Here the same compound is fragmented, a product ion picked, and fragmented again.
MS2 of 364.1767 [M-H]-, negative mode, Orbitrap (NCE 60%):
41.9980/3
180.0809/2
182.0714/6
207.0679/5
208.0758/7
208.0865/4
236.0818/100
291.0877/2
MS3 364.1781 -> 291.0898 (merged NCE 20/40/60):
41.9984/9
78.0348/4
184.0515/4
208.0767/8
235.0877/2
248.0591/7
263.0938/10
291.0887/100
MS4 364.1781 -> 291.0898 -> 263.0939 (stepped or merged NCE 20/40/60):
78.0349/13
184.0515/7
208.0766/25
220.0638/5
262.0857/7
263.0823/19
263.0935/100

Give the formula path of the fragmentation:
C20H22N5O2- -(C4H11N)-> C16H11N4O2- -(CO)-> C15H11N4O-
{"formula": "C20H23N5O2", "smiles": "CCN(CC)C(=O)N1CCc2nc3cc(-c4ccccc4)[nH]n3c(=O)c2C1"}
